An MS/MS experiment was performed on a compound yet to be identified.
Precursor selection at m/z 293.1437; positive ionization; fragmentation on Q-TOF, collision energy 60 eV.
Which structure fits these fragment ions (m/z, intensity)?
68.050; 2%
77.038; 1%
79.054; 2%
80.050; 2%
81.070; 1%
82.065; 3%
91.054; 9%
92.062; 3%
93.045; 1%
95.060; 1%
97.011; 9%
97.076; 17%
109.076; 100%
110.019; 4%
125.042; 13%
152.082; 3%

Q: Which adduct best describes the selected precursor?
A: [M+H]+
Q: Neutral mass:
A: 292.1358
Q: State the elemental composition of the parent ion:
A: C14H21N4OS+
Q: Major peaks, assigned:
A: 125.042 C7H9S+; 109.076 C6H9N2+; 97.076 C5H9N2+
Q: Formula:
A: C14H20N4OS
Q: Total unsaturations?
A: 7
Q: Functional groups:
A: urea; thiophene; pyrazole
Q: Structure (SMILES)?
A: Cc1cc(CNC(=O)NCc2cnn(C)c2C)c(C)s1
